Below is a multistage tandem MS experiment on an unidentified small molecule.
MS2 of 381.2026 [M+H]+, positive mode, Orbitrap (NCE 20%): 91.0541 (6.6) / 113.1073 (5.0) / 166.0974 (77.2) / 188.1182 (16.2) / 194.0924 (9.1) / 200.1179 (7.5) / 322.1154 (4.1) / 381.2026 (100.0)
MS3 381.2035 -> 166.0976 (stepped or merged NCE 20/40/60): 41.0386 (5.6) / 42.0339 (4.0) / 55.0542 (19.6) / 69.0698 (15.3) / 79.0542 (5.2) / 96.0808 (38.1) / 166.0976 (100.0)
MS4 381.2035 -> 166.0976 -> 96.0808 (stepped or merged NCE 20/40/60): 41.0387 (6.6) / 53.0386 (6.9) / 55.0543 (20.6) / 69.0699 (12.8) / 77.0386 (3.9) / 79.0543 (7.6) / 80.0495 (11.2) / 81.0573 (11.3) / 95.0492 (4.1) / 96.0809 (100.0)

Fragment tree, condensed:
C20H25N6O2+ -(C12H13N3O)-> C8H12N3O+
1. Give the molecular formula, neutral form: C20H24N6O2
2. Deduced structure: Cc1cc(NC(=O)Cn2nc3n(c2=O)CCCCC3)n(Cc2ccccc2)n1
